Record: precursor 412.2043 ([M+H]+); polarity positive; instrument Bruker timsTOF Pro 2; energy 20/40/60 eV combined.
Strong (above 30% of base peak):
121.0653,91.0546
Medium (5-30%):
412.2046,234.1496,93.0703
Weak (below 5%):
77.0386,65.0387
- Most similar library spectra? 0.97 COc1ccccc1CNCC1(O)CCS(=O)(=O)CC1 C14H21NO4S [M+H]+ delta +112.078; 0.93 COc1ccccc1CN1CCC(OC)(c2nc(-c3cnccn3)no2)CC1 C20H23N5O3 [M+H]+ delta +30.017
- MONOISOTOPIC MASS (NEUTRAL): 411.1958
- Possible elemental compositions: C15H30F5N3O2S (-2.1 ppm), C23H26FN3O3 (+2.9 ppm), C20H31Cl2N5 (+3.3 ppm), C15H34ClN7S2 (-8.6 ppm), C13H30ClN9O2S (+9.4 ppm); 91 CHNOPSFCl formulas within 10 ppm
- Proposed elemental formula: C23H26FN3O3
- For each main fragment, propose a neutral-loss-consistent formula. 121.0653 C8H9O+, 93.0703 C7H9+, 91.0546 C7H7+
- functional_groups: methoxy; tertiary amine; benzene ring; aryl fluoride
- Proposed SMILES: COc1ccccc1CN(Cc1nc(-c2ccc(C)c(F)c2)no1)CC1CCCO1
